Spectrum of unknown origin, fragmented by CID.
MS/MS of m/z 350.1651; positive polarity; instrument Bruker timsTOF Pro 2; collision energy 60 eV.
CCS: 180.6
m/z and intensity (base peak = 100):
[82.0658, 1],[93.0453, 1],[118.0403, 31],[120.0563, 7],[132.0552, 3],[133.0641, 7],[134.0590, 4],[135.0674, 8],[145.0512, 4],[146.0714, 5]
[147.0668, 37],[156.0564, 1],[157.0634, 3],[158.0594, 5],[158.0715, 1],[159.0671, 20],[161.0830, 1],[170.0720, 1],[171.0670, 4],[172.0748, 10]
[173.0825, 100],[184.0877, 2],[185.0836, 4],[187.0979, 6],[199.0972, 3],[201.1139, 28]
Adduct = [M+H]+
Neutral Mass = 349.1572
Precursor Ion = C16H24N5O2S+
Fragments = 173.0825 C9H9N4+; 147.0668 C7H7N4+; 118.0403 C6H4N3+
Formula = C16H23N5O2S
Rdbe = 8
Groups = sulfonamide; pyridine; piperidine; imidazole
Smiles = O=S(=O)(NC1CCCC1)C1CCCN(c2nccc3nc[nH]c23)C1
